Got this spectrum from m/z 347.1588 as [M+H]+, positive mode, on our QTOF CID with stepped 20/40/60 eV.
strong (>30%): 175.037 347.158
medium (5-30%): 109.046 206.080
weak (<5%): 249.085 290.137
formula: C16H21F3N2O3
smiles: CC(NC(=O)N(C)Cc1ccc(OC(F)(F)F)cc1)C1CCCO1
